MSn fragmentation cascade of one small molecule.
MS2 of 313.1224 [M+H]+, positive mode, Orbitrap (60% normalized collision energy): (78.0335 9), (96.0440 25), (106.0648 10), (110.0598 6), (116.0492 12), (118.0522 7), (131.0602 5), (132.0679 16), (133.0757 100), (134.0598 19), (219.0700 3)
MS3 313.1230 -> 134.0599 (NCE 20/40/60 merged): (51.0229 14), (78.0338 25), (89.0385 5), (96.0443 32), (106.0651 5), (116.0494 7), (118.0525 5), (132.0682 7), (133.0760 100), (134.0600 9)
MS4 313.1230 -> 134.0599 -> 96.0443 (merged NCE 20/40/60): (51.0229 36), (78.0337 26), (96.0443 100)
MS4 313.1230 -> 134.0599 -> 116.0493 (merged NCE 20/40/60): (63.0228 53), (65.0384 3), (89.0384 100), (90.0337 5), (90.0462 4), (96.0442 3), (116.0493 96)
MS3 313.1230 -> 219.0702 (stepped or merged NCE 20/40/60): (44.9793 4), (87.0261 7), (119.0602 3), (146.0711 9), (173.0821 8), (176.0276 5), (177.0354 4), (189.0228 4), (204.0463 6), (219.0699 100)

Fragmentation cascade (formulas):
C15H17N6S+ -(C5H6N2)-> C10H11N4S+
Formula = C15H16N6S
Name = 4-{methyl[1-(pyridin-2-yl)azetidin-3-yl]amino}-2-(methylsulfanyl)pyrimidine-5-carbonitrile
Smiles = N(C)(c1nc(SC)ncc1C#N)C1CN(c2ccccn2)C1
